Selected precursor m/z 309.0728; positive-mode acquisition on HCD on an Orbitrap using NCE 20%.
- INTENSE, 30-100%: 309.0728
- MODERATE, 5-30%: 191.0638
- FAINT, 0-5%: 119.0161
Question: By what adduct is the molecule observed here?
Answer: [M+H]+
Question: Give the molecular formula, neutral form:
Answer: C14H16N2O2S2
Question: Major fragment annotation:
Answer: 191.0638 C10H11N2S+
Question: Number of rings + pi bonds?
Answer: 8
Question: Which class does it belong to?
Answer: Amines
Question: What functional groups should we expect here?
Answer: sulfone, benzene ring, thiazole
Question: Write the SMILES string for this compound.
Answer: CN(c1nc(-c2ccccc2)cs1)C1CCS(=O)(=O)C1
Question: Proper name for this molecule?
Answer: 3-[methyl(4-phenyl(1,3-thiazol-2-yl))amino]thiolane-1,1-dione
